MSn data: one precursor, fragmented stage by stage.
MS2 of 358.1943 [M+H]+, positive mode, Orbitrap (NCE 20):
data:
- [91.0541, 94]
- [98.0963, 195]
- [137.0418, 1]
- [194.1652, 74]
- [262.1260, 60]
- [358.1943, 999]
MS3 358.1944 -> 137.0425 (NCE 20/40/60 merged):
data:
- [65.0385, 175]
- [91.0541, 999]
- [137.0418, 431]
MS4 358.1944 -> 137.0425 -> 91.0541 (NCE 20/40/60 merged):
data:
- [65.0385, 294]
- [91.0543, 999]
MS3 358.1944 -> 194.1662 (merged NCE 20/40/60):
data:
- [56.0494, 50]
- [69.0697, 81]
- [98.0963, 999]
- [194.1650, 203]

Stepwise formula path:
C20H28N3OS+ -(C12H19N3O)-> C8H9S+ -(CH2S)-> C7H7+
C20H28N3OS+ -(C9H8OS)-> C11H20N3+
FORMULA	C20H27N3OS
SMILES	Cc1cc(C)n(CC2CCN(C(=O)CSCc3ccccc3)CC2)n1
